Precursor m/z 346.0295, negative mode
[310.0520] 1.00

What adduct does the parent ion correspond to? [M+Cl]-. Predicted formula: C14H15Cl2N3O. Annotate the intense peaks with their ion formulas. 310.0520 C14H14Cl2N3O-. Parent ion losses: ClH (hydrogen chloride) to 310.0520. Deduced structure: Cc1cc(C)n(CCC(=O)Nc2cc(Cl)cc(Cl)c2)n1. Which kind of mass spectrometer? Orbitrap ID-X. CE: NCE 20%.
